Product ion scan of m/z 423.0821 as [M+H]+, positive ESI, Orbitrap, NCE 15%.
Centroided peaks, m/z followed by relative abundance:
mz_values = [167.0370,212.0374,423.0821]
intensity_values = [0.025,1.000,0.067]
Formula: C19H16F2N2O5S
Compound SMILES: CN(C)S(=O)(=O)c1ccc(C(=O)OCc2cc(-c3ccc(F)cc3F)on2)cc1
